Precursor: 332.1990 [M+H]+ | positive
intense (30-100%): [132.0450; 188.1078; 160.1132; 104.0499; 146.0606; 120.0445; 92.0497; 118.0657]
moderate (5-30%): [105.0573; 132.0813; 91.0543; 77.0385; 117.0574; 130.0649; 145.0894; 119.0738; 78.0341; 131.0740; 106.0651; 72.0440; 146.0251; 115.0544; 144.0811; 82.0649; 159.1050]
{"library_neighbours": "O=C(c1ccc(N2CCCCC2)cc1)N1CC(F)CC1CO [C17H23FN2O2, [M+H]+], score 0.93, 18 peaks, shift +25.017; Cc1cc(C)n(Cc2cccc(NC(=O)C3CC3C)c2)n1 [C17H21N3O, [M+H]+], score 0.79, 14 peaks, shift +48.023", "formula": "C18H25N3O3", "fragments": "188.1078 C12H14NO+, 160.1132 C11H14N+, 146.0606 C9H8NO+, 132.0450 C8H6NO+, 104.0499 C7H6N+", "diagnostic_ions": "77.0385 = phenyl", "smiles": "COC1CC(C(N)=O)N(C(=O)c2ccc(N3CCCCC3)cc2)C1", "name": "(2S,4S)-4-methoxy-1-[4-(piperidin-1-yl)benzoyl]pyrrolidine-2-carboxamide", "instrument": "Bruker timsTOF Pro 2", "collision_energy": "60 eV", "ccs": "183.7"}
